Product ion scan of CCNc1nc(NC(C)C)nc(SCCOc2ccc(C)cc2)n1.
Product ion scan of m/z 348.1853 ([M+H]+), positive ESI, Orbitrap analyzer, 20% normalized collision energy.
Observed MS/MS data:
│ Product m/z │ Relative │
│ 198.0807 │ 0.03 │
│ 240.1277 │ 0.20 │
│ 348.1849 │ 1.00 │
